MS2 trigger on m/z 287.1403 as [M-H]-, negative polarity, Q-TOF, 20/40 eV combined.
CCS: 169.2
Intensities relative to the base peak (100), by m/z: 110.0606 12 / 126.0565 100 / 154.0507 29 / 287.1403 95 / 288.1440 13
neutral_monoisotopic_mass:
288.1474
Chemical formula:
C16H20N2O3
Note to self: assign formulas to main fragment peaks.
154.0507 C7H8NO3-; 126.0565 C6H8NO2-; 110.0606 C6H8NO-
Molecular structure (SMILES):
O=C(O)C1CCCN1CC(=O)N1CCc2ccccc2C1
